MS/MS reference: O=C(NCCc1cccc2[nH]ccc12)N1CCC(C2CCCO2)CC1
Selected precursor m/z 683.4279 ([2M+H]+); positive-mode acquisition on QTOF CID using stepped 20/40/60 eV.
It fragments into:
(342.218; 100) C20H28N3O2+, (182.117; 16) C10H16NO2+, (156.139; 56) C9H18NO+, (144.081; 3) C10H10N+, (138.128; 12) C9H16N+
